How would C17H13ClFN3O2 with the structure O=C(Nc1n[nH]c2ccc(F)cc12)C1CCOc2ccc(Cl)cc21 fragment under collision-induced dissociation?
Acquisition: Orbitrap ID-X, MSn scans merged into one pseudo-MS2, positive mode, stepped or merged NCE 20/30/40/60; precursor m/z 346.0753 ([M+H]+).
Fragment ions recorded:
83.0291   226
95.0491   317
103.0541   676 C8H7+
110.0400   224
139.0308   429 C8H8Cl+
152.0617   673 C7H7FN3+
167.0258   999 C9H8ClO+
346.0747   301 C17H14ClFN3O2+
